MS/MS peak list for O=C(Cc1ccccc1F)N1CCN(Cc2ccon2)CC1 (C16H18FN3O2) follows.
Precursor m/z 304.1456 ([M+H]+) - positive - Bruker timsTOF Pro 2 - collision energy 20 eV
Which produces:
Abundant, > 30 %	168.114, 304.146
Less abundant, 5–30 %	99.092, 109.045, 235.125, 261.103
Low abundance, ≤ 5 %	180.083, 206.097
